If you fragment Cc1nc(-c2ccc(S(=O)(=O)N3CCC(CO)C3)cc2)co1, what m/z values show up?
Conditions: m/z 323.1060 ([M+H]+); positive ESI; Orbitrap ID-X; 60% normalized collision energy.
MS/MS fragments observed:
| MZ | rel_int |
| :--- | :--- |
| 43.0177 | 8 |
| 55.0540 | 4 |
| 56.0493 | 3 |
| 70.0648 | 3 |
| 82.0649 | 11 |
| 84.0805 | 3 |
| 89.0383 | 31 |
| 100.0755 | 5 |
| 103.0540 | 5 |
| 116.0493 | 6 |
| 117.0334 | 12 |
| 130.0650 | 5 |
| 146.0600 | 12 |
| 158.0601 | 100 |
| 159.0679 | 4 |
| 174.0552 | 3 |
| 186.0665 | 3 |
